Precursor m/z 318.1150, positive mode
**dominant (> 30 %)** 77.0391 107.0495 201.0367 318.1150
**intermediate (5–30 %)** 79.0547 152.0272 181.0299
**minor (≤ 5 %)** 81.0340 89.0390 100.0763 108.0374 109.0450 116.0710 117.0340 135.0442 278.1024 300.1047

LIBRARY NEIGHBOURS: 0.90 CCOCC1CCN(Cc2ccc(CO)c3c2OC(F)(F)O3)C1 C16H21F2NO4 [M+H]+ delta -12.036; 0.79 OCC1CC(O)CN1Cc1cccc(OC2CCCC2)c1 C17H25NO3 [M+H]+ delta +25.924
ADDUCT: [M+H]+
NEUTRAL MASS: 317.1075
CANDIDATE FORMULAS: C14H17F2NO5 (+0.8 ppm), C15H21F2NS2 (-2.0 ppm), C10H25ClN3O2PS (-5.2 ppm), C9H20FN3O6S (+6.4 ppm), C11H17FN5O3P (+7.6 ppm); 49 CHNOPSFCl formulas within 10 ppm
FORMULA: C14H17F2NO5
FRAGMENTS: 201.0367 C9H7F2O3+; 181.0299 C9H6FO3+; 107.0495 C7H7O+; 79.0547 C6H7+; 77.0391 C6H5+
RDBE: 6
GROUPS: alcohol; tertiary amine; benzene ring
SMILES: C(O)c1ccc(CN(C)C2COCC2O)c2c1OC(F)(F)O2
INSTRUMENT: Bruker timsTOF Pro 2
COLLISION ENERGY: 20/40/60 eV combined
CCS: 170.0
